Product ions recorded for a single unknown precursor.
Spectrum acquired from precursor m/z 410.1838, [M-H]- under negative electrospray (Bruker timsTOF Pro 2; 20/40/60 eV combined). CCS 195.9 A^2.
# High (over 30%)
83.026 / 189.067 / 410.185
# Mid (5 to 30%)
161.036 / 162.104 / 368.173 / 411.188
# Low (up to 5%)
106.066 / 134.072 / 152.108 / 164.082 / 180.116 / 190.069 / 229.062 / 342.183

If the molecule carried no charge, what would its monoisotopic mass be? 411.1907
Composition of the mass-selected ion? C21H24N5O4-
Key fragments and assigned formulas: 189.067 C10H9N2O2-; 162.104 C9H12N3-; 83.026 C3H3N2O-
Any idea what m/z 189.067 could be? C10H9N2O2-
Which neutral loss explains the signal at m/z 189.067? C11H15N3O2
From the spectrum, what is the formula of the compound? C21H25N5O4
Ring/double-bond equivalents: 12
Groups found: amide; benzene ring; pyrimidine
Structure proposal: c1(C2(NC(=O)Cn3c(=O)n(CC)c(=O)c4ccccc43)CCCCC2)noc(C)n1
